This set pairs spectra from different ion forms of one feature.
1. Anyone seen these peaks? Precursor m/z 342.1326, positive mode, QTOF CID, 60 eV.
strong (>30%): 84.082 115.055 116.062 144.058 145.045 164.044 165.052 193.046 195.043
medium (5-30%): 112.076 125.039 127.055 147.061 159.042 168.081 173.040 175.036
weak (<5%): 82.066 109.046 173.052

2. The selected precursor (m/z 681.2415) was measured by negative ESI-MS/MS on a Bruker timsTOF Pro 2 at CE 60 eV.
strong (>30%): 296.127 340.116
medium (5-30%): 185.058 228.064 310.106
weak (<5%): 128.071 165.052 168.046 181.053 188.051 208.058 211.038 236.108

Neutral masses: 341.1253 from 342.1326 as [M+H]+, 341.1244 from 681.2415 as [2M-H]-.
1. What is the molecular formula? C17H18F3NO3
2. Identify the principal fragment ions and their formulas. from the [2M-H]- precursor, 340.116 C17H17F3NO3-, 310.106 C16H15F3NO2-, 296.127 C16H17F3NO-, 228.064 C11H9F3NO-, 185.058 C10H8F3-
3. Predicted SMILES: FC(F)(F)c1ccccc1C1CC1C(=O)N1CCC(C)(C(=O)O)C1
4. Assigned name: 3-methyl-1-{2-[2-(trifluoromethyl)phenyl]cyclopropanecarbonyl}pyrrolidine-3-carboxylic acid
